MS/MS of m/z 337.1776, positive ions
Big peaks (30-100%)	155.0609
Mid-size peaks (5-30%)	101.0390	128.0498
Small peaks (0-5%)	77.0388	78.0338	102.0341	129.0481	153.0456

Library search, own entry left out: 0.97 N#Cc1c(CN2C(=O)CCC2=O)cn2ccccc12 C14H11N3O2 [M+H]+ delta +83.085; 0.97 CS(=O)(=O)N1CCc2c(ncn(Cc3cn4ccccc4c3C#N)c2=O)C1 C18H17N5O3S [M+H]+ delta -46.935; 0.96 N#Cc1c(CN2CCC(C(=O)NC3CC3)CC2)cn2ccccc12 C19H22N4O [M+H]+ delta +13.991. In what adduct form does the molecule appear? [M+H]+. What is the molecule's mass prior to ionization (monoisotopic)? 336.1699. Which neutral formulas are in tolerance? C18H20N6O (+1.4 ppm), C18H28N2S2 (+2.8 ppm), C17H25ClN4O (-4.1 ppm); 41 CHNOPSFCl formulas within 10 ppm. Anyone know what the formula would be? C18H20N6O. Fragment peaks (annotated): 155.0609 C10H7N2+, 128.0498 C9H6N+, 101.0390 C8H5+, 78.0338 C5H4N+. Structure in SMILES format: COC1CC(c2nncn2C)N(Cc2cn3ccccc3c2C#N)C1. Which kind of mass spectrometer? Bruker timsTOF Pro 2. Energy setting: 60 eV. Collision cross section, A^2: 178.9.
